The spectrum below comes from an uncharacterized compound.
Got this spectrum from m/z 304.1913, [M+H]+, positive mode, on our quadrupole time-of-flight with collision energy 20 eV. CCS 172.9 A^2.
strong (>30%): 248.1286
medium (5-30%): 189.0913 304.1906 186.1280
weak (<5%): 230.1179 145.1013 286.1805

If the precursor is [M+H]+, then M = 304.1913 - 1.0073 = 303.1840 Da.
Against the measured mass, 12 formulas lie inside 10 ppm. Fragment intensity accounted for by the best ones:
C11H25N7OS -0.3 ppm, 75%
C18H25NO3 +1.9 ppm, 100%
C16H27F2NS +2.6 ppm, 75%
C8H23F2N7O3 +3.2 ppm, 98%
Rather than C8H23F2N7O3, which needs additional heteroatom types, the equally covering C18H25NO3 is selected (+1.9 ppm, RDBE 7).
What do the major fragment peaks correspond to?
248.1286 C14H18NO3+, loss of C4H8
230.1179 C14H16NO2+, loss of C4H10O
189.0913 C12H13O2+, loss of C6H13NO
186.1280 C13H16N+, loss of C5H10O3
145.1013 C11H13+, loss of C7H13NO3
Fragmentation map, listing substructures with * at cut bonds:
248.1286 *OCC(*)NCC1CCCc2ccc(C(=O)O)cc21
189.0913 *CC1CCCc2ccc(C(=O)O)cc21
145.1013 *CC1CCCc2ccc(*)cc21
We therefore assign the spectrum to CC1(C)CC(NCC2CCCc3ccc(C(=O)O)cc32)CO1, a compound of formula C18H25NO3.
Stereo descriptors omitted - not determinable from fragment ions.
